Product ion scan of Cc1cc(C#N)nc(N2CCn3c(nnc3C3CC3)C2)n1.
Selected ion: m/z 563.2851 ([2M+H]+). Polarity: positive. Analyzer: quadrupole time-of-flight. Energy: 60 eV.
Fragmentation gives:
mz INTENSITY label
68.050 0.05
122.072 0.51 C6H8N3+
148.087 0.03 C8H10N3+
161.083 0.88 C8H9N4+
282.147 1.00 C14H16N7+
